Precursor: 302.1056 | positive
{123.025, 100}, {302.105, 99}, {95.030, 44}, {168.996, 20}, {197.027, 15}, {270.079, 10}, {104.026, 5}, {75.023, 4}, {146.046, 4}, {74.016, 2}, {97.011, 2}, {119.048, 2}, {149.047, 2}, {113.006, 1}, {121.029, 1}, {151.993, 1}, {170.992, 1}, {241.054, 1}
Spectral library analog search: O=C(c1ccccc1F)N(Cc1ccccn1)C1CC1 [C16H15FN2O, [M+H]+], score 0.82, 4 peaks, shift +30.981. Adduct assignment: [M+H]+. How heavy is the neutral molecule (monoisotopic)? 301.0975. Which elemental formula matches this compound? C14H12FN5O2. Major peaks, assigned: 270.079 C13H9FN5O+, 95.030 C6H4F+, 75.023 C6H3+. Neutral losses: CH4O (methanol) to 270.079. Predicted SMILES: COCc1ncc(-c2noc(-c3ccc(F)cc3)n2)c(N)n1. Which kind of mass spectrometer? Bruker timsTOF Pro 2. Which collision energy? 20/40/60 eV combined. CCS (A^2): 166.6.
